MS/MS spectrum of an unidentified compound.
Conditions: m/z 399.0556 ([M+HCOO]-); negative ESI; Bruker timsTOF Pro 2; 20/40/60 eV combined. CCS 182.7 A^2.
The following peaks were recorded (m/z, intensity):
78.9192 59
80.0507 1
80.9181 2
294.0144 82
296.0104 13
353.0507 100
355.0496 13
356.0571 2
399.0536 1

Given [M+HCOO]-, one obtains M = 399.0556 - 44.9982 = 354.0574 Da.
Allowing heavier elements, C15H19BrN2O3 fits at -1.4 ppm (RDBE 7).
Assign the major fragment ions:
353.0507 C15H18BrN2O3-, loss of formic acid from the adduct (CH2O2)
294.0144 C13H13BrNO2-, loss of C3H7NO3
78.9192 Br-, loss of C16H20N2O5; bromide
Assign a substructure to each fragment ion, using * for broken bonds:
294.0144 *C1(O)CCCN(C(=O)Cc2ccccc2Br)C1
Hit: 2-{1-[2-(2-bromophenyl)acetyl]-3-hydroxypiperidin-3-yl}acetamide, C15H19BrN2O3, NC(=O)CC1(O)CCCN(C(=O)Cc2ccccc2Br)C1
